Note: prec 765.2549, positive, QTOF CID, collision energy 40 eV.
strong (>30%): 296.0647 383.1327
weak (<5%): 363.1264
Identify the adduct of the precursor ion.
[2M+H]+
Q: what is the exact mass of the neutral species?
382.1253
What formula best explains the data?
C17H17F3N4O3
Annotate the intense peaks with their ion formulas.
383.1327 C17H18F3N4O3+; 363.1264 C17H17F2N4O3+
Structure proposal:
Cc1ccc(NC(=O)c2[nH]ncc2C(F)(F)F)cc1C(=O)N1CCOCC1
Compound:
N-[4-methyl-3-(morpholine-4-carbonyl)phenyl]-4-(trifluoromethyl)-1H-pyrazole-5-carboxamide
